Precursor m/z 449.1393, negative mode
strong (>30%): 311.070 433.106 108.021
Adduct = [M-H]-
Neutral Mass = 450.1459
Formula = C24H23ClN4O3
Fragments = 433.106 C23H18ClN4O3-; 311.070 C16H12ClN4O-
Smiles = COc1cc(OC)cc(C(=O)Nc2ccc(Cl)c(-c3nc4ccc(N(C)C)cc4[nH]3)c2)c1
Name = HhAntag
Instrument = Orbitrap ID-X
Collision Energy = 45% (normalized)
